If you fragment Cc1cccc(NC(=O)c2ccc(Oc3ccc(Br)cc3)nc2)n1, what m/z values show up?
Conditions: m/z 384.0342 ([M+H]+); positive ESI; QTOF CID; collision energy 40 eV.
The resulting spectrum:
275.9659 100 C12H7BrNO2+
169.0526 22 C11H7NO+
92.0500 22 C6H6N+
197.0480 11 C12H7NO2+
366.0240 11 C18H13BrN3O+
219.9760 11 C10H7BrN+
247.9706 8 C11H7BrNO+
141.0577 8 C10H7N+
181.9607 3
384.0338 3 C18H15BrN3O2+
95.0134 3
110.0602 2
Ion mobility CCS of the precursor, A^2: 190.2
